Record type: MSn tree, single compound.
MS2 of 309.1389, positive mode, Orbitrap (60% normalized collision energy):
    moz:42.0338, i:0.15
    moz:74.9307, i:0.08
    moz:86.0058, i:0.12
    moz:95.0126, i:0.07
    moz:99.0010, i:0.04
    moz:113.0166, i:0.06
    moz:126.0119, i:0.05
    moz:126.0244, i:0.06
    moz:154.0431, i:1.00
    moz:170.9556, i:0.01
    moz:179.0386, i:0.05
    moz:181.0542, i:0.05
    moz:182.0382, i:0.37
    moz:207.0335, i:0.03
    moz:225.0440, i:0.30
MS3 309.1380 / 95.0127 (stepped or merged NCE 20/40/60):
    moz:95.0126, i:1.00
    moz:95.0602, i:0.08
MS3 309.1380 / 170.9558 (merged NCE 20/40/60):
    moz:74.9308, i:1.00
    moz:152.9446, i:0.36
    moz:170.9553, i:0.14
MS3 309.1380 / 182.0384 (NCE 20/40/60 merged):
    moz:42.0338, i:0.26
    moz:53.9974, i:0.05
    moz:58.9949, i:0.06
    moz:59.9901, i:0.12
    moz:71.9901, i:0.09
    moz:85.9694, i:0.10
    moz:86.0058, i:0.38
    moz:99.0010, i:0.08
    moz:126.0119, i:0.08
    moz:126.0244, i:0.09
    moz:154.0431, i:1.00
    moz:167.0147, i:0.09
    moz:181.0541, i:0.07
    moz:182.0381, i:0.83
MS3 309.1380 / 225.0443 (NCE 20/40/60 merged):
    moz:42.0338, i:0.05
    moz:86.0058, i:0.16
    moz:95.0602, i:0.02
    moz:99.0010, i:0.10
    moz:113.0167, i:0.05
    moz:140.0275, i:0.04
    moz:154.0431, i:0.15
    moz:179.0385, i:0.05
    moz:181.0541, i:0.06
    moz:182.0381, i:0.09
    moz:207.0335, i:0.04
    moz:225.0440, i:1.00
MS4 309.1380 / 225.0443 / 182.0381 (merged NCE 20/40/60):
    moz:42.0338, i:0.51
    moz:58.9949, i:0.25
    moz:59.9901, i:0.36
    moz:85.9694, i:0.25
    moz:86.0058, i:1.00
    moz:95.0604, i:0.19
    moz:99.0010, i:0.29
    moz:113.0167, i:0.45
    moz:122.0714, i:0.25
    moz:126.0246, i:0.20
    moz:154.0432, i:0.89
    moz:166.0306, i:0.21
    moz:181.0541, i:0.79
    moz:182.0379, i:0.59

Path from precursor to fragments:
C14H21N4O2S+, minus C6H12 gives C8H9N4O2S+, minus CHNO gives C7H8N3OS+
Precursor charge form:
[M+H]+
Which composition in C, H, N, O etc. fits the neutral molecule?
C14H20N4O2S
SMILES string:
CCCCCCn1c(=O)c2c(nc3n2CCS3)n(C)c1=O
